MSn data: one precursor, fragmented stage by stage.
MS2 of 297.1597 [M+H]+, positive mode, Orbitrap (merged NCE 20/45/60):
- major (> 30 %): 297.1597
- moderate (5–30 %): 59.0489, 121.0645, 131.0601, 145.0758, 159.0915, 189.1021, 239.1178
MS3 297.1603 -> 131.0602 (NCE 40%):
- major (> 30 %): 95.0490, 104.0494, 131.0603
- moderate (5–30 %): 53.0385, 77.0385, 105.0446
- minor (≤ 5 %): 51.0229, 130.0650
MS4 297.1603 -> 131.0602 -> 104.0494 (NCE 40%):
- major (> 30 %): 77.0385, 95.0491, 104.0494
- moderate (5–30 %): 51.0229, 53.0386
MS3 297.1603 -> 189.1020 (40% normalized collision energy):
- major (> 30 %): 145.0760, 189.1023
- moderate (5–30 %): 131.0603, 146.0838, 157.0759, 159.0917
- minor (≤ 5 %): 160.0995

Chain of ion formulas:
C18H21N2O2+ -(C10H14O2)-> C8H7N2+ -(CHN)-> C7H6N+
C18H21N2O2+ -(C7H8O)-> C11H13N2O+
1. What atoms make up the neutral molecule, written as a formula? C18H20N2O2
2. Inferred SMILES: COCCn1c(Cc2ccc(OC)cc2)nc2ccccc21
